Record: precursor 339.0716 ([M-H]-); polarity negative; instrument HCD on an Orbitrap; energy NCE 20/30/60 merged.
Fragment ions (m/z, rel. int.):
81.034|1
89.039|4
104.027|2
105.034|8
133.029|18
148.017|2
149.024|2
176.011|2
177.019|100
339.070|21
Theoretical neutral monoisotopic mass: 340.0794
MolecularFormula: C15H16O9
Annotated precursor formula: C15H15O9-
Neutral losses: C6H10O5 (an anhydrohexose) to 177.019
Chemotaxonomic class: Phenylpropanoids and polyketides > Coumarins and derivatives > Coumarin glycosides
Biosynthetic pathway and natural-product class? Shikimates and Phenylpropanoids > Coumarins > Simple coumarins
Functional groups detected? phenol, alcohol, glycoside, benzene ring
Please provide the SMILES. O=c1ccc2cc(OC3OC(CO)C(O)C(O)C3O)c(O)cc2o1
What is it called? Esculin
Which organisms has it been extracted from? Fraxinus ornus, Fraxinus longicuspis, Taraxacum officinale and 17 more
